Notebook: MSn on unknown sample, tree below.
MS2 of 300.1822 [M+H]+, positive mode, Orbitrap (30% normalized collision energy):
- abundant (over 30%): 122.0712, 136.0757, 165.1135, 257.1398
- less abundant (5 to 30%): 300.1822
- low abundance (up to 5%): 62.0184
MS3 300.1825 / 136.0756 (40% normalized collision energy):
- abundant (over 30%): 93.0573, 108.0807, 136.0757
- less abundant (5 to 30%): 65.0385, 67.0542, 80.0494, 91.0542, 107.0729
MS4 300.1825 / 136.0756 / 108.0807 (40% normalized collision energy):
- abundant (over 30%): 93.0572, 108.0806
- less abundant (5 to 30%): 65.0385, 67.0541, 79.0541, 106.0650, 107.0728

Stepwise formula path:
C16H22N5O+, minus C8H12N4 gives C8H10NO+, minus CO gives C7H10N+
formula	C16H21N5O
smiles	Cc1cc(C)c(CNc2ncnc3c2CN(C)CC3)c(=O)[nH]1
